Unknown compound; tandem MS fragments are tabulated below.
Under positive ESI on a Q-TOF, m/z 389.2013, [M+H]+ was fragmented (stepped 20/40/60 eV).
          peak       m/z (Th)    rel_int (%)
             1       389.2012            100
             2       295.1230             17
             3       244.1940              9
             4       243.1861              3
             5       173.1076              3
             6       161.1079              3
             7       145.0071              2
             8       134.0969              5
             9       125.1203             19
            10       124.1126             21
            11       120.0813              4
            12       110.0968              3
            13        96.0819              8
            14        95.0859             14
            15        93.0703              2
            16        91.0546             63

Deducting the [M+H]+ adduct from the precursor gives 389.2013 - 1.0073 = 388.1940 Da.
Mass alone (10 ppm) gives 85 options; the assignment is C20H28N4O2S, error +1.9 ppm, RDBE 9.
Fragments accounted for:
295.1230 C13H19N4O2S+, loss of C7H10
244.1940 C16H24N2+, loss of C4H5N2O2S
134.0969 C9H12N+, loss of C11H17N3O2S
125.1203 C8H15N+, loss of C12H14N3O2S
124.1126 C8H14N+, loss of C12H15N3O2S
120.0813 C8H10N+, loss of C12H19N3O2S
96.0819 C6H10N+, loss of C14H19N3O2S
95.0859 C7H11+, loss of C13H18N4O2S
91.0546 C7H7+, loss of C13H22N4O2S; benzyl/tropylium
Substructure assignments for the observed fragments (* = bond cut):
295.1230 *N1CCN(S(=O)(=O)c2cnn(C)c2)CC12CCCCC2
244.1940 *N1CCN(Cc2ccccc2)C2(CCCCC2)C1
134.0969 *CCN(*)Cc1ccccc1
120.0813 *CN(*)Cc1ccccc1
Hence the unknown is Cn1cc(S(=O)(=O)N2CCN(Cc3ccccc3)C3(CCCCC3)C2)cn1, corresponding to C20H28N4O2S.
